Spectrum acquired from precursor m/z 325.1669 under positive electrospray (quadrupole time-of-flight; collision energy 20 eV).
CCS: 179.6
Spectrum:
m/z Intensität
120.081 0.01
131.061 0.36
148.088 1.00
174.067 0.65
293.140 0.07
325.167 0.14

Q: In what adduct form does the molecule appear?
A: [M+H]+
Q: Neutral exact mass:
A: 324.1586
Q: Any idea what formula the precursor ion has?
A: C18H21N4O2+
Q: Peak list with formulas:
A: 293.140 C17H17N4O+, 174.067 C9H8N3O+, 148.088 C8H10N3+, 131.061 C8H7N2+
Q: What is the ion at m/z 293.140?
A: C17H17N4O+
Q: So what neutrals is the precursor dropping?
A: CH4O (methanol) to 293.140
Q: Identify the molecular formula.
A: C18H20N4O2
Q: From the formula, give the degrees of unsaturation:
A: 11
Q: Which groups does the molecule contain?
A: methoxy, urea, benzene ring, pyridine, imidazole
Q: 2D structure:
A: COC(CNC(=O)NCc1cn2ccccc2n1)c1ccccc1
